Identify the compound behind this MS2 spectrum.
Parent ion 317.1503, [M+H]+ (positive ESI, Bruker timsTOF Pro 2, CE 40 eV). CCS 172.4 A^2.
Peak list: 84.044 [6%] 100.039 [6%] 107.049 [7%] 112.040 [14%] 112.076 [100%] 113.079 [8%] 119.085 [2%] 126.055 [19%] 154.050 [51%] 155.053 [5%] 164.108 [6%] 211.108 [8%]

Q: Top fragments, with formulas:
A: 211.108 C10H15N2O3+, 164.108 C10H14NO+, 154.050 C7H8NO3+, 126.055 C6H8NO2+, 112.076 C6H10NO+, 112.040 C5H6NO2+, 107.049 C7H7O+, 100.039 C4H6NO2+
Q: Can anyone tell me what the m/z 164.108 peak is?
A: C10H14NO+
Q: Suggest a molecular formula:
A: C17H20N2O4
Q: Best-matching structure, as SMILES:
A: CC1CN(C(=O)CCN2C(=O)CCC2=O)Cc2ccccc2O1
